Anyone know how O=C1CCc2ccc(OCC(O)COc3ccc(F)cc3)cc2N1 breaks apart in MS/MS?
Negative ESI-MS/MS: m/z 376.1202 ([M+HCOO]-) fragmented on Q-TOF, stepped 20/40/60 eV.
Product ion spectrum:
peak	Ion m/z	Height
1	111.0250	0.27
2	120.0450	0.18
3	160.0412	0.05
4	161.0478	0.07
5	162.0563	1.00
6	174.0548	0.04
7	218.0827	0.10
8	330.1148	0.41
CCS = 188.4
